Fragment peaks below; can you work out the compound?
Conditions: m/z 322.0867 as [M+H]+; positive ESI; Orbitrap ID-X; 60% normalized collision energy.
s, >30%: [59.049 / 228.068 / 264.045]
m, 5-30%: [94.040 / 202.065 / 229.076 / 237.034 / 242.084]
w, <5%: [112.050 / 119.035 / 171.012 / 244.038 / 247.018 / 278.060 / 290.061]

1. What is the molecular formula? C14H13ClFN5O
2. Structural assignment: COCCn1cnc2c(Nc3ccc(Cl)c(F)c3)ncnc21
